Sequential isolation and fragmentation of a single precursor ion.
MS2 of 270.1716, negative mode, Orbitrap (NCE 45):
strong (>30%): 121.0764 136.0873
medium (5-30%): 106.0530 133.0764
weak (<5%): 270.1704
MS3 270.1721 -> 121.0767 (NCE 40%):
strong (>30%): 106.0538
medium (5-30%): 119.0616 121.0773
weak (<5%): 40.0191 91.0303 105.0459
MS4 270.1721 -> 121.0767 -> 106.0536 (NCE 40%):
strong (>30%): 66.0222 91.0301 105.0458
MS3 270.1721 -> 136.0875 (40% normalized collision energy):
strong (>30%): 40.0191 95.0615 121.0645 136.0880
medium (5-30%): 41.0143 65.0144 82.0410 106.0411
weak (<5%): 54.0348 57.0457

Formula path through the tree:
C15H20N5- -(C8H11N3)-> C7H9N2- -(CH3)-> C6H6N2-
C15H20N5- -(C8H10N2)-> C7H10N3-
1. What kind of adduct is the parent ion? [M-H]-
2. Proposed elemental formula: C15H21N5
3. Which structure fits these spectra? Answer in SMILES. CCc1cc(N2CCC(c3ncc[nH]3)CC2)nc(C)n1
